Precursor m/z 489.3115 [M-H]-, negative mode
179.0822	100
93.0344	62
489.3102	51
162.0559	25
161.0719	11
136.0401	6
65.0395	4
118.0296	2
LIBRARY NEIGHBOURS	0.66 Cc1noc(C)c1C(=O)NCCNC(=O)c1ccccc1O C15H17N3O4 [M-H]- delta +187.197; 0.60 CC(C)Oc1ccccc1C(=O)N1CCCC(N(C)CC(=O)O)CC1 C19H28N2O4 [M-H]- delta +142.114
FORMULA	C31H42N2O3
PRECURSOR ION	C31H41N2O3-
FRAGMENTS	179.0822 C9H11N2O2-; 162.0559 C9H8NO2-; 161.0719 C9H9N2O-; 136.0401 C7H6NO2-; 93.0344 C6H5O-; 65.0395 C5H5-
RDBE	12
NAME	Edasalonexent
SMILES	CCC=CCC=CCC=CCC=CCC=CCC=CCCC(=O)NCCNC(=O)c1ccccc1O
INSTRUMENT	Orbitrap ID-X, MSn scans merged into one pseudo-MS2
COLLISION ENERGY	NCE 20/40/45/60 merged
